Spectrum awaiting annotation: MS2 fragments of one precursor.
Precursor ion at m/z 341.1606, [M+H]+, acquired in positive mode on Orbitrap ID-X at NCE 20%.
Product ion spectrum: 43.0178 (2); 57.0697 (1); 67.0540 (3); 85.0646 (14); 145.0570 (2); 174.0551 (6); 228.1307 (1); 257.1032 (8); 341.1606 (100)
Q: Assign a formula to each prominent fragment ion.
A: 257.1032 C13H13N4O2+; 174.0551 C10H8NO2+; 85.0646 C5H9O+
Q: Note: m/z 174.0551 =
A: C10H8NO2+
Q: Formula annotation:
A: C18H20N4O3
Q: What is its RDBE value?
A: 11
Q: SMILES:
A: O=C1CCc2cc(C(=O)Nc3cnn(CC4CCCO4)c3)ccc2N1
